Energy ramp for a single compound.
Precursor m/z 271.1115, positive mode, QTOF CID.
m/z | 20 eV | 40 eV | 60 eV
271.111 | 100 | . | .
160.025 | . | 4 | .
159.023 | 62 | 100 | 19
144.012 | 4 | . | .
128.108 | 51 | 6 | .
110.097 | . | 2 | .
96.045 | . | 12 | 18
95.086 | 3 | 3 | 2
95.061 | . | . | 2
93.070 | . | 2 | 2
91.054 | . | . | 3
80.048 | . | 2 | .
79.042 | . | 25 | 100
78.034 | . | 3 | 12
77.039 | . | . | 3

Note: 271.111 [C12H19N2O3S+] is the top peak at low CE, replaced by 79.042 [C5H5N+] once the energy is high.
Q: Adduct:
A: [M+H]+
Q: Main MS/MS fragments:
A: 159.023 C5H7N2O2S+; 128.108 C7H14NO+; 79.042 C5H5N+; 78.034 C5H4N+
Q: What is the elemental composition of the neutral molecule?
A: C12H18N2O3S
Q: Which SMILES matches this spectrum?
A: c1cncc(S(=O)(=O)NC2CCC(CO)CC2)c1
